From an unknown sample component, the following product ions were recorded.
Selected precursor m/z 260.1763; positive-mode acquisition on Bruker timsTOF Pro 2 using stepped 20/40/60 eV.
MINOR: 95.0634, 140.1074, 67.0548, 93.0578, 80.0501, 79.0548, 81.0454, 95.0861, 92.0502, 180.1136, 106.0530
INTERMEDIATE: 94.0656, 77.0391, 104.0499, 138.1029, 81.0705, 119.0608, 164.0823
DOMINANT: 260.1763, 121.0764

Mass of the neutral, [M+H]+ basis: 260.1763 - 1.0073 = 259.1690 Da
With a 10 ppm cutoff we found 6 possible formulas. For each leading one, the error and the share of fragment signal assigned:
C15H21N3O +2.2 ppm, 98%
C12H22FN3O2 -2.2 ppm, 32%
C13H26NO2P -4.2 ppm, 25%
C8H18FN9 +8.1 ppm, 83%
Fragment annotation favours C15H21N3O, with a +2.2 ppm error and RDBE of 7.
Identify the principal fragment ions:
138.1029 C7H12N3+, loss of C8H10O
121.0764 C7H9N2+, loss of C8H13NO
119.0608 C7H7N2+, loss of C8H15NO
104.0499 C7H6N+, loss of C8H16N2O
94.0656 C6H8N+, loss of C9H14N2O
81.0705 C6H9+, loss of C9H13N3O
77.0391 C6H5+, loss of C9H17N3O
Suggested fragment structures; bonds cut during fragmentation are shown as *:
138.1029 *NC1CCc2[nH]cnc2C1
121.0764 *C1CCc2[nH]cnc2C1
119.0608 *C1CCc2[nH]cnc2C1
81.0705 *C1CCC2CC12
The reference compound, O=C(CC1CCC2CC12)NC1CCc2[nH]cnc2C1, has the formula C15H21N3O.
